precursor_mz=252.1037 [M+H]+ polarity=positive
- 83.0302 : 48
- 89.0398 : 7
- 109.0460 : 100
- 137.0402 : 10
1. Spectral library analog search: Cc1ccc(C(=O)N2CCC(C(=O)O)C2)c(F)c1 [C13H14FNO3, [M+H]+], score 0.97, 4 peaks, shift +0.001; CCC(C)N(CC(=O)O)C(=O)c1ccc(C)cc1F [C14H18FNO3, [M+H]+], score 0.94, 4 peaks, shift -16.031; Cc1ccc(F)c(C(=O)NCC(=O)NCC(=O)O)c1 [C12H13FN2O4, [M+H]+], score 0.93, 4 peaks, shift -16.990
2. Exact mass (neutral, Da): 251.0958
3. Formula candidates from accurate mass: C13H14FNO3 (+2.6 ppm), C9H13N7S (+4.4 ppm), C16H13NO2 (+7.1 ppm); 16 CHNOPSFCl formulas within 10 ppm
4. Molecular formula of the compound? C13H14FNO3
5. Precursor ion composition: C13H15FNO3+
6. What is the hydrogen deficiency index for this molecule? 7
7. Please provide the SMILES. C1C(C(=O)O)CCN1C(=O)c1ccc(C)c(F)c1
8. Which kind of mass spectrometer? Bruker timsTOF Pro 2
9. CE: 60 eV
10. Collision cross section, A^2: 154.7
